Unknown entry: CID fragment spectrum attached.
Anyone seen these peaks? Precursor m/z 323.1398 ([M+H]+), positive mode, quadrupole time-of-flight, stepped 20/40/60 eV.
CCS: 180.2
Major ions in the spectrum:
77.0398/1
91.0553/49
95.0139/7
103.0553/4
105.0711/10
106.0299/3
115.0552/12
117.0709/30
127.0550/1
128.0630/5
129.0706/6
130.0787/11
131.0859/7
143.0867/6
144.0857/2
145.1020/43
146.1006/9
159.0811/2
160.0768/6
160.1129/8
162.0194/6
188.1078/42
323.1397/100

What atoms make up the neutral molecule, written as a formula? C19H18N2O3
Proposed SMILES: C1CN(C(=O)c2cc(-c3ccco3)on2)CCC1c1ccccc1
